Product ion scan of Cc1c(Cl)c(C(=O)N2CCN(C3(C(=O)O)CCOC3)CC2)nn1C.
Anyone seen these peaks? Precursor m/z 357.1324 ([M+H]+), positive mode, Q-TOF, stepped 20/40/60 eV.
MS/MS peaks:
# Large (30-100%)
157.017,357.134
# Medium (5-30%)
311.128,200.059,226.075
# Small (0-5%)
155.118,156.033,87.996
